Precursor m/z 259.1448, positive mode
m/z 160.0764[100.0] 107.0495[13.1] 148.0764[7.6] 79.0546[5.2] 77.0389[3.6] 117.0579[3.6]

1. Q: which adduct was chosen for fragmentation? [M+H]+
2. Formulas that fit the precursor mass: C10H21F3N2S (-0.9 ppm), C12H19FN2O3 (-1.7 ppm), C15H18N2O2 (+2.7 ppm), C13H23O3P (-3.7 ppm), C10H19ClN6 (+6.0 ppm); 13 CHNOPSFCl formulas within 10 ppm
3. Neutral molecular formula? C15H18N2O2
4. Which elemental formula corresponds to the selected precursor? C15H19N2O2+
5. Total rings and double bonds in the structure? 8
6. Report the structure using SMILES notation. C=CCCC(=O)NCCc1nc2c(C)cccc2o1
7. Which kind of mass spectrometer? Bruker timsTOF Pro 2
8. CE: 40 eV
9. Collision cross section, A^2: 158.5
